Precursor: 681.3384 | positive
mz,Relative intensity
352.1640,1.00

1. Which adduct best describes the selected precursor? [2M+Na]+
2. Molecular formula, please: C18H23N3O3
3. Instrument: Bruker timsTOF Pro 2
4. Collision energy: 40 eV
5. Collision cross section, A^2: 277.8
